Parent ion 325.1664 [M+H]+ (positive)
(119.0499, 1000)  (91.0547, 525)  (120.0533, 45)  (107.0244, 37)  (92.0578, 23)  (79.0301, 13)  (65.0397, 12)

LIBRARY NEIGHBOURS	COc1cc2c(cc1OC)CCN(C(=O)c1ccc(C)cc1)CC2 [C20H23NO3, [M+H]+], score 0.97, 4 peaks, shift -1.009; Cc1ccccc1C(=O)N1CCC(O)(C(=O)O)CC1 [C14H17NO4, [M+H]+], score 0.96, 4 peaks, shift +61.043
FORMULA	C18H20N4O2
FRAGMENTS	119.0499 C8H7O+, 107.0244 C5H3N2O+, 91.0547 C7H7+
SMILES	Cc1ccccc1C(=O)NC1CCN(C(=O)c2cncnc2)CC1
INSTRUMENT	Bruker timsTOF Pro 2
COLLISION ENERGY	20/40/60 eV combined
CCS	256.9
